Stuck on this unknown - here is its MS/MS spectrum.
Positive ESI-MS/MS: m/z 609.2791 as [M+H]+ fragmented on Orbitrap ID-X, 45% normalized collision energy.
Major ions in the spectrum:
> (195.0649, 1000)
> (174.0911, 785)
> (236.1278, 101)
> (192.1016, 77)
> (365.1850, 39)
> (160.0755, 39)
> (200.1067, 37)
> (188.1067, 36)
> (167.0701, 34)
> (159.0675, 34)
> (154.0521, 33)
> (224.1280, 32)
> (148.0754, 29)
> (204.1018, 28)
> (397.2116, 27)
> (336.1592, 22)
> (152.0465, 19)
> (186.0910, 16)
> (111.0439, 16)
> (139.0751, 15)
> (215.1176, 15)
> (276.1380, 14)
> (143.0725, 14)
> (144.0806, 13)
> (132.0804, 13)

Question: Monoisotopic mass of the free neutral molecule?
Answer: 608.2734
Question: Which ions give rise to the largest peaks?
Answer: 365.1850 C22H25N2O3+; 236.1278 C13H18NO3+; 195.0649 C10H11O4+; 192.1016 C11H14NO2+; 174.0911 C11H12NO+
Question: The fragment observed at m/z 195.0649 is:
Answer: C10H11O4+
Question: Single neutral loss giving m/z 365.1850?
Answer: C11H16O6
Question: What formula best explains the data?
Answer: C33H40N2O9
Question: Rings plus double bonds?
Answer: 15
Question: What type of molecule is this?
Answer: Yohimbine alkaloids
Question: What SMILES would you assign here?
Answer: COC(=O)C1C2CC3c4[nH]c5cc(OC)ccc5c4CCN3CC2CC(OC(=O)c2cc(OC)c(OC)c(OC)c2)C1OC
Question: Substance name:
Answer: reserpine
Question: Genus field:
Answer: Rauvolfia
